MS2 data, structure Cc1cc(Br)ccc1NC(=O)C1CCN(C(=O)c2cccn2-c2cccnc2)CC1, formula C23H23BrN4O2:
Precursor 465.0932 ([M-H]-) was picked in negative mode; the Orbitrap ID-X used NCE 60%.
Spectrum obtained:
major	66.034,78.918,93.045,143.060
moderate	41.998,183.975,186.066
